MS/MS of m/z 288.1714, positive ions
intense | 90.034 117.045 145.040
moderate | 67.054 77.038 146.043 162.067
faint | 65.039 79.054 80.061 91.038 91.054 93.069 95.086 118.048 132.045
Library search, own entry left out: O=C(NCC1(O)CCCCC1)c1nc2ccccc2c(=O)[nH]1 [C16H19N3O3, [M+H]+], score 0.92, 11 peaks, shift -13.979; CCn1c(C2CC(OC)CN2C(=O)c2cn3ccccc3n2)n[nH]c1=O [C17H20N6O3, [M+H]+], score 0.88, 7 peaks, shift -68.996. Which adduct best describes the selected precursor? [M+H]+. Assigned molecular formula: C16H21N3O2. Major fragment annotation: 145.040 C8H5N2O+, 117.045 C7H5N2+, 67.054 C5H7+. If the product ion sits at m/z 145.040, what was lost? C8H17NO. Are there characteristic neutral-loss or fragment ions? 77.038 = phenyl. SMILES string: O=c1[nH]c(NCC2(CCOC)CCC2)nc2ccccc12. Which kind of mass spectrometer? Bruker timsTOF Pro 2. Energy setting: 60 eV. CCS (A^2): 165.1.
